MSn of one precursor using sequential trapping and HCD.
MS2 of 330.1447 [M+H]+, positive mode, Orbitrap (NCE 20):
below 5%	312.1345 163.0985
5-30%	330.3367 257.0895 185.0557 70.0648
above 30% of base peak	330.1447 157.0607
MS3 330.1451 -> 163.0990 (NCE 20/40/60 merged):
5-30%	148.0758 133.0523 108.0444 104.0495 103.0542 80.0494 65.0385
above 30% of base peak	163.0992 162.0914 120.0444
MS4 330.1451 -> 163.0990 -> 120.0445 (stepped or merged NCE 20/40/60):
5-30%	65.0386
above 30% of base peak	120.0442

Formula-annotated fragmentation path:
C17H20N3O4+ -(C7H7N2O3)-> C10H13NO+ -(C3H7)-> C7H6NO+
Formula	C17H19N3O4
Smiles	c1(C(=O)N2CC(CC)Oc3ccccc32)nc(OC)cc(OC)n1
